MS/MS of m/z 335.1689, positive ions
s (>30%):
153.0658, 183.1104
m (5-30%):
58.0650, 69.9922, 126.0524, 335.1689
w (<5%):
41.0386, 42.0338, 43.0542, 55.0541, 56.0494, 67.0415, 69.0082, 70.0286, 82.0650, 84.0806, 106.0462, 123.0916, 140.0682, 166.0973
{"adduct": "[M+H]+", "formula": "C14H21F3N4O2", "smiles": "CC(C)c1cc(NC(=O)N2CCN(CC(F)(F)F)C(C)C2)no1", "instrument": "Orbitrap ID-X", "collision_energy": "NCE 15/20/60 merged"}
